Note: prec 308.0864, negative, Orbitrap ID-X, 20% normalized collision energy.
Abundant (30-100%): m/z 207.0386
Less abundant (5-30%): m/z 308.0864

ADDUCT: [M-H]-
NEUTRAL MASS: 309.0947
FORMULA: C14H16FN3O2S
SMILES: COCCNC(=O)Cc1csc(Nc2ccc(F)cc2)n1
